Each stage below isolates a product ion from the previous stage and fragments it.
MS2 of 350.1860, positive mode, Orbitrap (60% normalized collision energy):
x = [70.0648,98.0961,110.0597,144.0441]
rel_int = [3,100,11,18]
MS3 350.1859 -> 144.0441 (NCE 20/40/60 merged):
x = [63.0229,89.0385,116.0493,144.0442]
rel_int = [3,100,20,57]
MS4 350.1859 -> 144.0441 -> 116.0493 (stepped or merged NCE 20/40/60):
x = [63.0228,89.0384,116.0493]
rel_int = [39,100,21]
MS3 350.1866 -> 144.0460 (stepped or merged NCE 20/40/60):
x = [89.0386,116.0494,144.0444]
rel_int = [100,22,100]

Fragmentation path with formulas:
C21H24N3O2+ -(C12H18N2O)-> C9H6NO+ -(CO)-> C8H6N+
1. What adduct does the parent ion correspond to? [M+H]+
2. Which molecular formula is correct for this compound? C21H23N3O2
3. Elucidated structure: N1(C(=O)c2cc3ccccc3[nH]2)CCC(COc2ccnc(C)c2)CC1
